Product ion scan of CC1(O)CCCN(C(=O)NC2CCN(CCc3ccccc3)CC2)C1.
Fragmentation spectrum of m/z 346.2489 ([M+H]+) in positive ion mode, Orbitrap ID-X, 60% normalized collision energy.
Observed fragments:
strong (>30%): 105.070 [C8H9+]
medium (5-30%): 70.065 [C4H8N+] 98.096 [C6H12N+] 139.087 [C7H11N2O+] 188.144 [C13H18N+] 231.150 [C14H19N2O+]
weak (<5%): 56.049 [C3H6N+] 79.054 [C6H7+] 103.054 [C8H7+] 134.096 [C9H12N+]
